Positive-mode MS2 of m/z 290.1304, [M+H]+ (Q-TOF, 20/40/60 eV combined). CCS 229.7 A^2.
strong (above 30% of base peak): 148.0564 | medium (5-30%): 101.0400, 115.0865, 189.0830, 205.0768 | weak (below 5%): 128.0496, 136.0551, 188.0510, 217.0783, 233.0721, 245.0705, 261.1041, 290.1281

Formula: C15H16FN3O2
Smiles: CCN1CN(C(=O)Cc2c[nH]c3ccc(F)cc23)CC1=O
